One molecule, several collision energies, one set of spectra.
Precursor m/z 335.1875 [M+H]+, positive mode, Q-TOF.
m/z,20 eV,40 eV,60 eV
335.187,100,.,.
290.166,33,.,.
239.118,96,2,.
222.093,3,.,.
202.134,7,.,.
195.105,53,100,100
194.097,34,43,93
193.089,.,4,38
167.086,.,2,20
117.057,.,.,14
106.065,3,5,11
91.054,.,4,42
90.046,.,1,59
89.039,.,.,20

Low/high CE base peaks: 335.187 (C20H23N4O+) / 195.105 (C14H13N+).
{"fragments": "290.166 C19H20N3+, 239.118 C15H15N2O+, 195.105 C14H13N+, 194.097 C14H12N+, 193.089 C14H11N+, 167.086 C13H11+, 117.057 C8H7N+, 106.065 C7H8N+", "formula": "C20H22N4O", "smiles": "c1c(C)nn(Cc2cccc(NC(C(N)=O)c3ccccc3)c2)c1C"}
